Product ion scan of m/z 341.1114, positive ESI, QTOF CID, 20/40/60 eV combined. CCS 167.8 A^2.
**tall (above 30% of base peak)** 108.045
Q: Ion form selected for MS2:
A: [M+H]+
Q: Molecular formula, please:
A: C16H15F3N2O3
Q: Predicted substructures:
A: ester, amide, methoxy, benzene ring, aryl fluoride
Q: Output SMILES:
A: COC(=O)C(c1cc(F)c(F)c(F)c1)N(C)C(=O)c1cccn1C
Q: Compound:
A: methyl 2-[N-methyl-1-(1-methyl-1H-pyrrol-2-yl)formamido]-2-(3,4,5-trifluorophenyl)acetate
